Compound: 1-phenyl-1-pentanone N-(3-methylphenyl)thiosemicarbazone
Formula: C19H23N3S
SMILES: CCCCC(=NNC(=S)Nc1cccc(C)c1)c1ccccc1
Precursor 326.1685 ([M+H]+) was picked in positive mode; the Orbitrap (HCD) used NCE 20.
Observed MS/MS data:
219.0953   999 C12H15N2S+
326.1688   367 C19H24N3S+
108.0808   247 C7H10N+
160.1121   233 C11H14N+
104.0495   204 C7H6N+
162.1278   178 C11H16N+
167.0639   41 C8H11N2S+
177.1388   40 C11H17N2+
119.0732   31 C8H9N+
